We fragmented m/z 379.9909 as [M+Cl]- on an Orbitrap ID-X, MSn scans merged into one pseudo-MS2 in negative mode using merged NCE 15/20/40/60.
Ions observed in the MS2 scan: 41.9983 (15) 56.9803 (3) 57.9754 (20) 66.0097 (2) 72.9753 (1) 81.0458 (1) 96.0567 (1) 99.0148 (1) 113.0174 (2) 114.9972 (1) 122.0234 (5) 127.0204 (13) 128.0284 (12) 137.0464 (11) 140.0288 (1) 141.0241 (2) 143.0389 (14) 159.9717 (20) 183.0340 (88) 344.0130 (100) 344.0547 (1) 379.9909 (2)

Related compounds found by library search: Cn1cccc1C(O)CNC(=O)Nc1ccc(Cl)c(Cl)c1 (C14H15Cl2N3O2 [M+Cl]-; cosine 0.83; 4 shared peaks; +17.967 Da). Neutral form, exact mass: 345.0218. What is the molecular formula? C12H13Cl2N5OS. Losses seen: ClH (hydrogen chloride) to 344.0130. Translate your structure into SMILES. CCc1nnc(SCC(=O)Nc2cc(Cl)cc(Cl)c2)n1N. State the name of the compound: 2-[(4-amino-5-ethyl-4H-1,2,4-triazol-3-yl)sulfanyl]-N-(3,5-dichlorophenyl)acetamide.
